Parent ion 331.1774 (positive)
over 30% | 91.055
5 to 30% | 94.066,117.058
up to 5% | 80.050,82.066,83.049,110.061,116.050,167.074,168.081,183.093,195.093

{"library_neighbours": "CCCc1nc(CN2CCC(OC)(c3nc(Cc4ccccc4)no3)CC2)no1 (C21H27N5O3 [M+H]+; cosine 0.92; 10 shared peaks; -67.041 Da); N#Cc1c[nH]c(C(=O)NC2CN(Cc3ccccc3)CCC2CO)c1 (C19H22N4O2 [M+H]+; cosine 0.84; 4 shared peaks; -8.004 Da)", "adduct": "[M+H]+", "candidate_formulas": "C10H28ClN6O2P (+0.4 ppm), C9H24ClFN8O2 (+2.0 ppm), C17H22N4O3 (+2.8 ppm), C15H19FN8 (-4.7 ppm), C14H26N4O3S (-7.4 ppm); 37 CHNOPSFCl formulas within 10 ppm", "formula": "C17H22N4O3", "smiles": "COC1(c2nc(Cc3ccccc3)no2)CCN(CC(N)=O)CC1", "instrument": "Bruker timsTOF Pro 2", "collision_energy": "60 eV", "ccs": "184.5"}
